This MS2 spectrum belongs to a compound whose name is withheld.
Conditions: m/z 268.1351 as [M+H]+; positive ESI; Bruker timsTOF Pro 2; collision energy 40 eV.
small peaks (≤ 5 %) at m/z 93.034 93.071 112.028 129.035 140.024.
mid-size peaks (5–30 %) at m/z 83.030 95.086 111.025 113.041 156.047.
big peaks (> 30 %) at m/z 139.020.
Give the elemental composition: C14H18FNO3. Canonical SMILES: O=C(NC1CCCCC1CO)c1ccc(F)c(O)c1.
